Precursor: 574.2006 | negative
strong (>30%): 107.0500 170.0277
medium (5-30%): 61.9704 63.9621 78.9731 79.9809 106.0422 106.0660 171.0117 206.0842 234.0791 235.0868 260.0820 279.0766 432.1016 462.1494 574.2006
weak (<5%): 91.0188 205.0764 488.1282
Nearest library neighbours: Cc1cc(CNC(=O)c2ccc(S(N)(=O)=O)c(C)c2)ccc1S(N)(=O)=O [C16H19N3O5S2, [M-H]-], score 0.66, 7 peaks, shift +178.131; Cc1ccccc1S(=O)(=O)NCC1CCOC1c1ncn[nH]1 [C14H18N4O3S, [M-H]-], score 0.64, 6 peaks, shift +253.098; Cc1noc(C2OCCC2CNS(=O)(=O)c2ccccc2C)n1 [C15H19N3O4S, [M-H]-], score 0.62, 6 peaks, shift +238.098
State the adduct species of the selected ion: [M-H]-
Formula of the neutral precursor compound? C31H33N3O6S
Annotated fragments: 462.1494 C25H24N3O4S-, 432.1016 C23H18N3O4S-, 170.0277 C7H8NO2S-, 107.0500 C7H7O-, 78.9731 HNO2S-
List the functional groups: amide; methoxy; sulfonamide; carbamate; benzene ring; indole
Identify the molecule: zafirlukast
SMILES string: COc1cc(C(=O)NS(=O)(=O)c2ccccc2C)ccc1Cc1cn(C)c2ccc(NC(=O)OC3CCCC3)cc12
Instrument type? Orbitrap ID-X, MSn scans merged into one pseudo-MS2
Which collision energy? merged NCE 20/40/45/60
